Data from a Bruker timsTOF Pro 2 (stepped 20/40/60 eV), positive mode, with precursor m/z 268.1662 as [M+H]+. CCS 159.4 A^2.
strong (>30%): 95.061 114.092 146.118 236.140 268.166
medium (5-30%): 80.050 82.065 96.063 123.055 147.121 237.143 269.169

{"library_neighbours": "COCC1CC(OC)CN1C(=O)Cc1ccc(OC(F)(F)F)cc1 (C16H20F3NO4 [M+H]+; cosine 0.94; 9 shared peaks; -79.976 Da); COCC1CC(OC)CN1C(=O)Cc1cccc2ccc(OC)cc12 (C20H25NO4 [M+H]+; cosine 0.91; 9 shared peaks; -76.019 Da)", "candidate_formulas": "C13H21N3O3 (+2.4 ppm), C13H21F4N (-7.8 ppm), C13H24ClF2N (+8.9 ppm); 10 CHNOPSFCl formulas within 10 ppm", "formula": "C13H21N3O3", "fragments": "146.118 C7H16NO2+; 114.092 C6H12NO+; 95.061 C5H7N2+", "rdbe": "5", "groups": "amide, methoxy, pyrrolidine, pyrazole", "smiles": "COCC1CC(OC)CN1C(=O)Cc1ccn(C)n1"}
